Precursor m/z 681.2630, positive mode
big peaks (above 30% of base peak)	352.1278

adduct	[2M+Na]+
formula	C17H19N3O4
instrument	Bruker timsTOF Pro 2
collision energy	40 eV
ccs	255.8
